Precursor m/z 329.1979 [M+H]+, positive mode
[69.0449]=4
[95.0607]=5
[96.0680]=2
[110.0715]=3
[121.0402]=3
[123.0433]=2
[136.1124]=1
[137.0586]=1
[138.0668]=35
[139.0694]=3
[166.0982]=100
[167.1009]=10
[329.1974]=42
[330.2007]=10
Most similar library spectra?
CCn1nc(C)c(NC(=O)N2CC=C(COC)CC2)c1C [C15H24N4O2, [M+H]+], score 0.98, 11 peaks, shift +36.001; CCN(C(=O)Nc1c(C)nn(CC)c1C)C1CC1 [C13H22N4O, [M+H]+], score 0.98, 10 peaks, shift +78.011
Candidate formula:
C18H24N4O2
Annotated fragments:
166.0982 C8H12N3O+; 138.0668 C6H8N3O+; 121.0402 C6H5N2O+; 95.0607 C5H7N2+
In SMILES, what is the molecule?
CCn1nc(C)c(NC(=O)C(=O)Nc2c(C)cc(C)cc2C)c1C
Instrument:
Bruker timsTOF Pro 2
Which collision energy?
stepped 20/40/60 eV
Collision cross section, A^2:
192.5
